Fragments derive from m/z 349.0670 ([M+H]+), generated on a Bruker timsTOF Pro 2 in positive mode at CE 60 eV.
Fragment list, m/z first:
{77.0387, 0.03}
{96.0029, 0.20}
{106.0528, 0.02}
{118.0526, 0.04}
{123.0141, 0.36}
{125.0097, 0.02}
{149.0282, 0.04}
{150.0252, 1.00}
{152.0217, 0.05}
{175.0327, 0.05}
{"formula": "C16H16N2O3S2", "smiles": "COCCN(c1nc2ccccc2s1)S(=O)(=O)c1ccccc1"}
